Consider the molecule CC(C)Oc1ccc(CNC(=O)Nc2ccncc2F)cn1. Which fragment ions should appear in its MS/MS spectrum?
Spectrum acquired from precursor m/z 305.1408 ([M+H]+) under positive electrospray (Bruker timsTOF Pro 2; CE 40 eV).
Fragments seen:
108.0450:6 113.0513:100[C5H6FN2+] 125.0713:3[C6H9N2O+] 133.0404:5 139.0308:5[C6H4FN2O+] 151.0505:17[C7H7N2O2+]
CCS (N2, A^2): 178.6
